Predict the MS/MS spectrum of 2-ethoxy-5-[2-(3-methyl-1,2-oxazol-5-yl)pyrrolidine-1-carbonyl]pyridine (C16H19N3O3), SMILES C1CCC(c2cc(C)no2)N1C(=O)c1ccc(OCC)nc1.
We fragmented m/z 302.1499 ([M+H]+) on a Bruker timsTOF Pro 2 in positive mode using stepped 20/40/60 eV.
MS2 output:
|Product m/z|rel. int.|
|:---|:---|
|70.065|204|
|94.029|221|
|122.024|1000|
|124.076|110|
|136.076|86|
|150.056|330|
|274.120|232|
|302.151|821|
